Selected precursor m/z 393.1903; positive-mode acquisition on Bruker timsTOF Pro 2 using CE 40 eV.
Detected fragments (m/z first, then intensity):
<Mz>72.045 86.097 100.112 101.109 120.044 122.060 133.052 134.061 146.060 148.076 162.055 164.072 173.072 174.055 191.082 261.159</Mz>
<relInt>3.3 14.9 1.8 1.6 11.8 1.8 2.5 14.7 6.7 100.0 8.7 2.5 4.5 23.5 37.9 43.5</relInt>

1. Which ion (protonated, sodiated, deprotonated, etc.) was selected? [M+Na]+
2. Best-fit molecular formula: C20H26N4O3
3. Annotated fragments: 261.159 C15H21N2O2+; 191.082 C10H11N2O2+; 148.076 C9H10NO+
4. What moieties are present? amide; aniline nitrogen; benzene ring
5. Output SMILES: CCC(CC)NC(=O)C1CN(Cc2noc(C3CC3)n2)c2ccccc2O1
